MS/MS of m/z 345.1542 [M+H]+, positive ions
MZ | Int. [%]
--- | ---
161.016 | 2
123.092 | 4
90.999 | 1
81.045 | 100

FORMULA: C15H19F3N4O2
FRAGMENTS: 123.092 C7H11N2+
SMILES: CC(C)n1ccc(Cn2c(=O)c(C(F)(F)F)cn(C(C)C)c2=O)n1
INSTRUMENT: Bruker timsTOF Pro 2
COLLISION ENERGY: 60 eV
CCS: 176.2
